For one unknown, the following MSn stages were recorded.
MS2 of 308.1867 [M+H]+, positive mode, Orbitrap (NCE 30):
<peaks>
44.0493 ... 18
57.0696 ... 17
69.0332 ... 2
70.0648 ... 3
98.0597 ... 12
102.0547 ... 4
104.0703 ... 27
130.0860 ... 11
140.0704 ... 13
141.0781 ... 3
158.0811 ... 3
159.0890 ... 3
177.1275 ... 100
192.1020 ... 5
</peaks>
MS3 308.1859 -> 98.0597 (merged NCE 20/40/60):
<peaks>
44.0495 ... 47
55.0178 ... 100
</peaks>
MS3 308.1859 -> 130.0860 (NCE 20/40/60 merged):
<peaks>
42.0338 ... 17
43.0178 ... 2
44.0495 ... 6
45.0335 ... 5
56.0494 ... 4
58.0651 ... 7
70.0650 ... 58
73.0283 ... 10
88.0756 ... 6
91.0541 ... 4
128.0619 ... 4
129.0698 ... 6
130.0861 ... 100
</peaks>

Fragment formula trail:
C17H26NO4+ -(C12H18O3)-> C5H8NO+
C17H26NO4+ -(C11H14O2)-> C6H12NO2+
What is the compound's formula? C17H25NO4
Structural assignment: CC(Oc1cccc(C(C)(C)C)c1)C(=O)N(C)CCC(=O)O
